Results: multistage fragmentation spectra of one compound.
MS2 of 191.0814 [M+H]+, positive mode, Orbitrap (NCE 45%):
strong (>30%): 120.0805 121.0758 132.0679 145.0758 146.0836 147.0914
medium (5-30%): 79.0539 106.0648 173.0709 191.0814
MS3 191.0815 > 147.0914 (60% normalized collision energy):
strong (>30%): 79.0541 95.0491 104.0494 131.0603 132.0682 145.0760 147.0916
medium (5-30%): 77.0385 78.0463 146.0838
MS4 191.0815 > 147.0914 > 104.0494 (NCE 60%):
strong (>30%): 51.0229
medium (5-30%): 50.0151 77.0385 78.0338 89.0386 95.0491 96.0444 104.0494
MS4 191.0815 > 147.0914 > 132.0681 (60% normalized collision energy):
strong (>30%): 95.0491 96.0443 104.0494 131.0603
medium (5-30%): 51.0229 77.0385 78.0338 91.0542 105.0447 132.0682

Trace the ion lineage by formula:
C10H11N2O2+ -(CO2)-> C9H11N2+ -(C2H5N)-> C7H6N+
C10H11N2O2+ -(CO2)-> C9H11N2+ -(CH3)-> C8H8N2+
- Empirical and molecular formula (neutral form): C10H10N2O2
- Deduced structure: Cc1nn2c(C)cccc2c1C(=O)O
- Compound: 2,7-dimethylpyrazolo[1,5-a]pyridine-3-carboxylic acid
